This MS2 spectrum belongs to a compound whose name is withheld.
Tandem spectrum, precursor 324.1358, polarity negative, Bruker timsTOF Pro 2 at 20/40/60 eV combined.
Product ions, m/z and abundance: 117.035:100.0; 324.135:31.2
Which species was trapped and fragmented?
[M-H]-
What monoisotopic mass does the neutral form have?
325.1426
Precursor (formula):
C18H18N3O3-
Annotate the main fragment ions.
117.035 C8H5O-
What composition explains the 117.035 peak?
C8H5O-
Which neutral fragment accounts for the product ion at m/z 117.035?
C10H13N3O2
Molecular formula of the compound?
C18H19N3O3
Determine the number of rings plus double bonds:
11
Which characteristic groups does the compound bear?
amide; benzene ring; furan; pyrazole
In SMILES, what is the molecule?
c1oc2ccccc2c1C(=O)NC1CCCOC1c1cnn(C)c1
